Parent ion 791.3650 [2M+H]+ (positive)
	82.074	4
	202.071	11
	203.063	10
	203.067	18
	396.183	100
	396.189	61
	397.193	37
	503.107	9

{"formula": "C21H25N5OS", "instrument": "Bruker timsTOF Pro 2", "collision_energy": "20 eV", "ccs": "269.2"}
